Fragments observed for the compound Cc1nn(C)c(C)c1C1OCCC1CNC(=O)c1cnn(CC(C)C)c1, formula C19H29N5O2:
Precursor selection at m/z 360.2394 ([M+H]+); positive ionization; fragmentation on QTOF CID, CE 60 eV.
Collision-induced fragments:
strong (>30%): 95.024 [C4H3N2O+]
medium (5-30%): 83.049 [C5H7O+] 109.076 [C6H9N2+] 111.092 [C6H11N2+] 123.092 [C7H11N2+] 135.092 [C8H11N2+] 149.107 [C9H13N2+] 150.115 [C9H14N2+] 151.087 [C8H11N2O+] 151.123 [C9H15N2+] 165.139 [C10H17N2+] 181.134 [C10H17N2O+]
